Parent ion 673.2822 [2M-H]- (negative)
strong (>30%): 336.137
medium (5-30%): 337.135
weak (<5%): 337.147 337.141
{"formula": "C18H24ClNO3", "precursor_ion": "C36H47Cl2N2O6-", "fragments": "336.137 C18H23ClNO3-", "instrument": "Bruker timsTOF Pro 2", "collision_energy": "20 eV", "ccs": "264.4"}
